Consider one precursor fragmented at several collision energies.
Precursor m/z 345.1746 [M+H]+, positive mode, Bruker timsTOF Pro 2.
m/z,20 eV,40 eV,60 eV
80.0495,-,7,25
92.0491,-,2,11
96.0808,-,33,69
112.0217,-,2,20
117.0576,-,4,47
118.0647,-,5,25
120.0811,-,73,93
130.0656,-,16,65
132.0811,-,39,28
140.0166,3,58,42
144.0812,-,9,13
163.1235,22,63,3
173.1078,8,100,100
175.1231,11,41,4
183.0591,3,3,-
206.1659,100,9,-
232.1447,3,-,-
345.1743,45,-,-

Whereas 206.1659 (C12H20N3+) is the most intense fragment under gentle conditions, 173.1078 (C11H13N2+) prevails under harsh ones.
Major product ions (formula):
206.1659 C12H20N3+, 175.1231 C11H15N2+, 173.1078 C11H13N2+, 163.1235 C10H15N2+, 144.0812 C10H10N+, 140.0166 C6H6NOS+, 132.0811 C9H10N+, 130.0656 C9H8N+
Neutral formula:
C18H24N4OS
Which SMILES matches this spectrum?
Cc1cscc1NC(=O)N(C)CC1CCN(C)C1c1cccnc1
